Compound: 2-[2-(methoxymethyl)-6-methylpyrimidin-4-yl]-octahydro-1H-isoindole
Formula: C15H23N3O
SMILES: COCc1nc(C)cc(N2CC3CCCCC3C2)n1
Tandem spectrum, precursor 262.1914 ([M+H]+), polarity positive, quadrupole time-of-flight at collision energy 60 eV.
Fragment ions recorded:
> 66.034 23;
> 67.055 15;
> 68.050 6;
> 77.039 10;
> 79.054 19;
> 80.050 45;
> 81.045 22;
> 81.070 12;
> 91.054 11;
> 93.045 9;
> 93.070 11;
> 94.065 9;
> 95.086 60;
> 106.053 12;
> 107.061 100;
> 119.061 50;
> 124.113 52;
> 133.077 12;
> 148.088 7;
> 174.103 8
